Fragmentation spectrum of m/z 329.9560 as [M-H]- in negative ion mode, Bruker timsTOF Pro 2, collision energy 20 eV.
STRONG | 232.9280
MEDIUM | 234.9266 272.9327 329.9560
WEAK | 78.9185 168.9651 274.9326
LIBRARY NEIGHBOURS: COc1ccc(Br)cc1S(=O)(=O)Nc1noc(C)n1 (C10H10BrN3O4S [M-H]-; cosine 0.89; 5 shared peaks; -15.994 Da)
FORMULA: C10H10BrN3O3S
FRAGMENTS: 232.9280 C7H6BrO2S-
SMILES: Cc1nc(NS(=O)(=O)c2cc(Br)ccc2C)no1
